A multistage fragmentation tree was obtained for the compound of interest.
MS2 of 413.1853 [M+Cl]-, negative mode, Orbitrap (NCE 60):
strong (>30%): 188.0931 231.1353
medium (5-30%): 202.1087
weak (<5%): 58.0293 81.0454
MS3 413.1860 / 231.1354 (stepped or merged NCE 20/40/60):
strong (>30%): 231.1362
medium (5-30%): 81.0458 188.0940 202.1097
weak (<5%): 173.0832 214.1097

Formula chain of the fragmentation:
C21H26ClN6O-, minus C10H11ClO gives C11H15N6-
{"formula": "C21H26N6O", "smiles": "c1(-n2ccnc2C)cc(NCCNC(=O)CCCc2ccccc2)nc(C)n1"}
